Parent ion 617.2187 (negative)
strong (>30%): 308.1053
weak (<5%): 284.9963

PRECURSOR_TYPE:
[2M-H]-
What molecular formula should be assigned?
C16H20ClNO3
For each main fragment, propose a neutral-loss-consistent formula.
308.1053 C16H19ClNO3-
MS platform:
Bruker timsTOF Pro 2
Collision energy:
40 eV
Collision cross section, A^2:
257.8
